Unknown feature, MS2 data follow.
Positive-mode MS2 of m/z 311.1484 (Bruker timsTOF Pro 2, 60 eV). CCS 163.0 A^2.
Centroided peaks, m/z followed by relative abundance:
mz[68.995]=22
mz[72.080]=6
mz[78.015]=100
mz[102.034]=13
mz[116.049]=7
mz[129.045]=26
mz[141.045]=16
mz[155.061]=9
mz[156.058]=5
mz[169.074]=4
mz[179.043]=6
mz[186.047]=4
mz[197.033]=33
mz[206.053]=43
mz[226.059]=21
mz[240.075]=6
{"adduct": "[M+H]+", "formula": "C15H17F3N4", "groups": "tertiary amine; aniline nitrogen; benzene ring; pyrimidine; trifluoromethyl", "smiles": "c1ccc2c(N3CCCN(C)CC3)nc(C(F)(F)F)nc2c1"}
